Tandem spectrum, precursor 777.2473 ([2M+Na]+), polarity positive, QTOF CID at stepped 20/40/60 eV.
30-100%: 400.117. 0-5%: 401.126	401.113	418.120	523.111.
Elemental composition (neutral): C20H16FN5O2. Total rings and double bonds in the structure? 15.
